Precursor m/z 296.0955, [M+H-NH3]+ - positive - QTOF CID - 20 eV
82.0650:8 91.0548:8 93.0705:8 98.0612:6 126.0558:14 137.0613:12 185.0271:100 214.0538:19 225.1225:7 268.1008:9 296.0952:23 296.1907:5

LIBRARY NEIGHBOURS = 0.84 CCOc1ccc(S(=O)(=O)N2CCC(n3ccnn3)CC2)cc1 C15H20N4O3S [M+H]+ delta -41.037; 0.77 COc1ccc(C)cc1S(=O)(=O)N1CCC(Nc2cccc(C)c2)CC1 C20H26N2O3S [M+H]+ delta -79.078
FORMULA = C14H20N2O4S
NEUTRAL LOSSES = CO (carbon monoxide) to 268.1008
NAME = 1-(2-methoxy-5-methylbenzenesulfonyl)piperidine-4-carboxamide
SMILES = COc1ccc(C)cc1S(=O)(=O)N1CCC(C(N)=O)CC1
